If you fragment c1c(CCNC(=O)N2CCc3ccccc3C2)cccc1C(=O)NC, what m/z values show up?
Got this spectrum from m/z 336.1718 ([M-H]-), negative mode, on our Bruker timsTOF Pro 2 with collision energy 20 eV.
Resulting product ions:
30-100%	203.083 [C11H11N2O2-]
5-30%	160.076 [C10H10NO-], 148.078 [C9H10NO-], 174.058, 185.070 [C11H9N2O-]
Ion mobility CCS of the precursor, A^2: 179.7
